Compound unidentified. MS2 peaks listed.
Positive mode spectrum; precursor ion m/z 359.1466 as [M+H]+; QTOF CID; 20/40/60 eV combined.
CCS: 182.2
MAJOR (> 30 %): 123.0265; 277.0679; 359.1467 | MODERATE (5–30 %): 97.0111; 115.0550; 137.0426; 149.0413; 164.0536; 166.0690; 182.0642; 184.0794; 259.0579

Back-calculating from [M+H]+, 359.1466 - 1.0073 yields a neutral mass of 358.1393 Da.
Got 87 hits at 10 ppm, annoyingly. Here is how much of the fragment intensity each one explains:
C16H24ClFN4S -0.3 ppm, 94%
C16H26N2O3S2 +2.3 ppm, 100%
C13H22ClF3N4O2 +2.8 ppm, 92%
C12H22F3N4O3P +3.2 ppm, 94%
Going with C16H26N2O3S2 here - most fragments fit it, +2.3 ppm off, RDBE 5.
Given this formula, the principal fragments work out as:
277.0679 C10H17N2O3S2+, loss of C6H10
149.0413 C9H9S+, loss of C7H18N2O3S
137.0426 C8H9S+, loss of C8H18N2O3S
123.0265 C7H7S+, loss of C9H20N2O3S
97.0111 C5H5S+, loss of C11H22N2O3S
Result: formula C16H26N2O3S2, SMILES CN(C1CCCCC1)S(=O)(=O)N1CC(CO)C(c2ccsc2)C1
